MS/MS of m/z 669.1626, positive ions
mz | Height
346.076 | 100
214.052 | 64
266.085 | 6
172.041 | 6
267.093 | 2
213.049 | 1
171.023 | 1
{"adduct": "[2M+Na]+", "formula": "C12H21NO5S2", "smiles": "CS(=O)(=O)C1CCN(C(=O)CS(=O)(=O)C2CCCC2)C1", "instrument": "Bruker timsTOF Pro 2", "collision_energy": "60 eV", "ccs": "235.1"}
